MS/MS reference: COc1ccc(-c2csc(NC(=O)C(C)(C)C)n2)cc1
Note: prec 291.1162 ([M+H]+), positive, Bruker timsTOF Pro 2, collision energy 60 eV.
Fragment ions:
MEDIUM [5-30%] at m/z 105.057	121.011	104.050	133.053	149.030	165.040	165.025	134.019	132.057	132.044.
TALL [30-100%] at m/z 164.041	150.014	121.065	122.019	192.036	163.033.
